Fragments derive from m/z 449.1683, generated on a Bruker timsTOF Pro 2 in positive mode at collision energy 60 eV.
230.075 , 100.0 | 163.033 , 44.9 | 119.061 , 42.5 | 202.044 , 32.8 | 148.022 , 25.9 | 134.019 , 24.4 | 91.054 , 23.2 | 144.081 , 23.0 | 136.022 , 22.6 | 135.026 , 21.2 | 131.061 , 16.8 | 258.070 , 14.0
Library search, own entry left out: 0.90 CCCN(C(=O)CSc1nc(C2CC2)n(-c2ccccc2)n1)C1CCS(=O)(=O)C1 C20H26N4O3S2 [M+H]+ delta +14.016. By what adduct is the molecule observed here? [M+H]+. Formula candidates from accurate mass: C21H28N4O3S2 (+1.7 ppm), C20H30ClF5OS (-3.5 ppm), C12H25F5N4O8 (+3.9 ppm), C16H26FN6O6P (-5.6 ppm); 240 CHNOPSFCl formulas within 10 ppm. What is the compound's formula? C21H28N4O3S2. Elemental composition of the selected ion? C21H29N4O3S2+. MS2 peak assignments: 258.070 C13H12N3OS+; 230.075 C12H12N3S+; 202.044 C10H8N3S+. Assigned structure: CC(C)CN(C(=O)CSc1nc(C2CC2)n(-c2ccccc2)n1)C1CCS(=O)(=O)C1.
